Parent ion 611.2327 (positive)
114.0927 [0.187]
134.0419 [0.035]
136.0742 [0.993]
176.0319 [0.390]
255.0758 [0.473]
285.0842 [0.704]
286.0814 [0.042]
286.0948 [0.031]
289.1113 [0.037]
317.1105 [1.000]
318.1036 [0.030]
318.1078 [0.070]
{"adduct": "[2M+Na]+", "formula": "C14H18N2O5", "smiles": "COCC1(C(=O)O)CCCN1C(=O)c1ccc(OC)nc1", "instrument": "Bruker timsTOF Pro 2", "collision_energy": "60 eV", "ccs": "240.1"}
